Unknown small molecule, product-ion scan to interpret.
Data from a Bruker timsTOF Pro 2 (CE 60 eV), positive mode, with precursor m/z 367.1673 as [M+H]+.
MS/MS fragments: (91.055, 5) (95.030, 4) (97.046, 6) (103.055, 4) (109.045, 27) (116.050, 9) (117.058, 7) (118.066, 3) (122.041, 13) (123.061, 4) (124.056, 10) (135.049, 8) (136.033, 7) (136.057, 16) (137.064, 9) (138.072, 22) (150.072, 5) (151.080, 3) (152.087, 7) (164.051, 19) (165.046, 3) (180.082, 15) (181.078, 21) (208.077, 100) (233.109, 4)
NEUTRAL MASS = 366.1591
PRECURSOR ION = C18H24FN2O5+
FRAGMENTS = 208.077 C11H11FNO2+; 138.072 C8H9FN+; 109.045 C7H6F+
DIAGNOSTIC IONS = 109.045 = fluorobenzyl
FORMULA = C18H23FN2O5
RDBE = 8
GROUPS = carboxylic acid, amide, aniline nitrogen, benzene ring, morpholine, aryl fluoride
NAME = 2-{4-[3-fluoro-4-(morpholin-4-yl)benzamido]oxan-4-yl}acetic acid
SMILES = O=C(O)CC1(NC(=O)c2ccc(N3CCOCC3)c(F)c2)CCOCC1
